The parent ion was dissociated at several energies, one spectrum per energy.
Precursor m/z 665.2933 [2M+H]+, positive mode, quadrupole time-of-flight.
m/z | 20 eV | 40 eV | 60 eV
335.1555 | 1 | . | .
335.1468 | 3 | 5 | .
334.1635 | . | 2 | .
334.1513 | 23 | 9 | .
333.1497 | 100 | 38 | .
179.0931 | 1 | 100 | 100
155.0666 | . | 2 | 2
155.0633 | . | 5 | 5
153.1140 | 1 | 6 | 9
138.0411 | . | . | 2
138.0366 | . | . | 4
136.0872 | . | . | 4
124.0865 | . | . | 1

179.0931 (C8H11N4O+) becomes the base peak at high energy, while 333.1497 (C15H21N6OS+) holds that role at low energy.
- Give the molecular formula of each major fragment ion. 333.1497 C15H21N6OS+; 179.0931 C8H11N4O+
- Proposed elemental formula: C15H20N6OS
- Which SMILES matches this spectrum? O=C(NCCc1nnc2n1CCC2)NCc1csc(C2CC2)n1
